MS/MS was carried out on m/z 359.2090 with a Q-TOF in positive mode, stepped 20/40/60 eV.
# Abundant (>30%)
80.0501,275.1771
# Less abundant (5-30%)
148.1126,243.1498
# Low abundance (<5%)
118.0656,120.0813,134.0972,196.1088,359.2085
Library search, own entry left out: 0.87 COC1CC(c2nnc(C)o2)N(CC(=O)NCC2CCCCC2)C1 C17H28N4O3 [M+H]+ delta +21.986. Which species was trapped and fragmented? [M+H]+. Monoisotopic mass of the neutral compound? 358.2005. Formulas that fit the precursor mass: C19H26N4O3 (+3.4 ppm), C11H30N6O5S (+5.3 ppm), C14H32F2N4S2 (-5.4 ppm); 43 CHNOPSFCl formulas within 10 ppm. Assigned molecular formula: C19H26N4O3. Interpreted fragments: 275.1771 C16H23N2O2+; 243.1498 C15H19N2O+; 148.1126 C10H14N+; 80.0501 C5H6N+. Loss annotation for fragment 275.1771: C3H4N2O. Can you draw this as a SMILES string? CCN(C(=O)CN1CC(OC)CC1c1nc(C)no1)c1ccccc1C.
